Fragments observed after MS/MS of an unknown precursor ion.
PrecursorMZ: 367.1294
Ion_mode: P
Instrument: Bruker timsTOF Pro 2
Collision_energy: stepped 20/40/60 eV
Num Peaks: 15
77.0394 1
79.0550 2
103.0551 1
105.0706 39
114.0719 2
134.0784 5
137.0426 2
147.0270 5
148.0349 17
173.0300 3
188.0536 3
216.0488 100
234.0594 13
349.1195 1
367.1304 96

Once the [M+H]+ adduct is accounted for, M = 367.1294 - 1.0073 = 366.1221 Da.
Elemental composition C18H20F2N2O2S (+2.1 ppm, RDBE 9), picked from 121 formulas within 10 ppm.
Here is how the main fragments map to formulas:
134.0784 C6H10F2N+, loss of C12H11NO2S
105.0706 C5H10FO+, loss of C13H11FN2OS
Interpreted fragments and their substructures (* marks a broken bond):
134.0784 *N1CCC(*)(C(F)F)CC1
Here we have 4-(difluoromethyl)-1-{2-[(4-methylphenyl)methyl]-1,3-thiazole-4-carbonyl}piperidin-4-ol, C18H20F2N2O2S, whose SMILES is Cc1ccc(Cc2nc(C(=O)N3CCC(O)(C(F)F)CC3)cs2)cc1.
